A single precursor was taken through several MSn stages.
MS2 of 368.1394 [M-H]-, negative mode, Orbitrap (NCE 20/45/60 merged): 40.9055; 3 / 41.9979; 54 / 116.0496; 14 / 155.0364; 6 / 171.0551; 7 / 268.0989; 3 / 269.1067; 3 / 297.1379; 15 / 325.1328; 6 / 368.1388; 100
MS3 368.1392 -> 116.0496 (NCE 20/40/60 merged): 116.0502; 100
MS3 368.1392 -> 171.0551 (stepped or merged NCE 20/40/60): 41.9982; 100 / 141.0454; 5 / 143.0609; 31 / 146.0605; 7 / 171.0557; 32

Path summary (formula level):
C23H18N3O2- -(C15H12N2O2)-> C8H6N-
C23H18N3O2- -(C13H11NO)-> C10H7N2O-
- Molecular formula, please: C23H19N3O2
- Connectivity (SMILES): O=C1NC(=O)C(c2cn3c4c(cccc24)CCC3)C1c1c[nH]c2ccccc12
- So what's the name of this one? Tivantinib
